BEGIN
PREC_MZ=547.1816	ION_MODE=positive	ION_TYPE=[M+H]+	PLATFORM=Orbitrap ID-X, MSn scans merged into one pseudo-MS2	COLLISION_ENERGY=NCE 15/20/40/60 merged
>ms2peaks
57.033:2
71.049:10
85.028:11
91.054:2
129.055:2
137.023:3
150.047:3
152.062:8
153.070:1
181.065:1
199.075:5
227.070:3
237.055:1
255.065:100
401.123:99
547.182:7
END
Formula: C27H30O12
Rdbe: 13
Smiles: CC1OC(Oc2ccc(-c3coc4cc(OC5OC(C)C(O)C(O)C5O)ccc4c3=O)cc2)C(O)C(O)C1O
Main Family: Streptomycetaceae
